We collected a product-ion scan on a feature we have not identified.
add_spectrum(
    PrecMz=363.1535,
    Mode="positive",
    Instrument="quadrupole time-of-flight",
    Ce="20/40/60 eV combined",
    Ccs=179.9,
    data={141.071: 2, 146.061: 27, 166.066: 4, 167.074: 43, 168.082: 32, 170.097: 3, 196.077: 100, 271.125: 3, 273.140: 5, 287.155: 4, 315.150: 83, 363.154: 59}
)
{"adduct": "[M+H]+", "neutral_losses": "CH4S (methanethiol) to 315.150", "formula": "C22H22N2OS", "smiles": "CSCc1cccc(NC(=O)c2cccc(-c3ccccn3)c2C)c1C"}
